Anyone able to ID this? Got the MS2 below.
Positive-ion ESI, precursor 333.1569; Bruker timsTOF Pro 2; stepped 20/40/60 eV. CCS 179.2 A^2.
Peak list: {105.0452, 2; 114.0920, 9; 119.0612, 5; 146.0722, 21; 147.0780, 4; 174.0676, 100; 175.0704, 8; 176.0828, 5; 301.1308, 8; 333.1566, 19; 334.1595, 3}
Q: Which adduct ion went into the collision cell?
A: [M+H]+
Q: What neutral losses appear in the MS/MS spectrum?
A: CH4O (methanol) to 301.1308
Q: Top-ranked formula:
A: C16H20N4O4
Q: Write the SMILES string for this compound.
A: COCC1(C(=O)O)CCCN1C(=O)c1cnc2c(c1)c(C)nn2C
Q: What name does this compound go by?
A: 1-{1,3-dimethyl-1H-pyrazolo[3,4-b]pyridine-5-carbonyl}-2-(methoxymethyl)pyrrolidine-2-carboxylic acid
